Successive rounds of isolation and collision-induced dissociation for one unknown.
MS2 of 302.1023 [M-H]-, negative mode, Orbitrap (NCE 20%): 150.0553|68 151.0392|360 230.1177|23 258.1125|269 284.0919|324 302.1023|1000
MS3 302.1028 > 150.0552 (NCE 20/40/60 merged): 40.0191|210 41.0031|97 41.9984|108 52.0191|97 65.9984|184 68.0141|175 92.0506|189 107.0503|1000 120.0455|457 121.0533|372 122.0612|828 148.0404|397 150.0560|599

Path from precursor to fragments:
C16H16NO5- -(C8H8O3)-> C8H8NO2-
1. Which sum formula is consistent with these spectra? C16H17NO5
2. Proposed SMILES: Cc1cc2c(cc1NC(=O)C1CC=CCC1C(=O)O)OCO2
